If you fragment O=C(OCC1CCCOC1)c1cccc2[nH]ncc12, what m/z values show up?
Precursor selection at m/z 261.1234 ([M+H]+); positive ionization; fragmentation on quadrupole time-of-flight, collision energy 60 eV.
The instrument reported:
65.0392 14
90.0344 100
92.0500 64
102.0345 6
117.0451 86
119.0609 27
145.0399 16
163.0502 6
CCS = 166.2
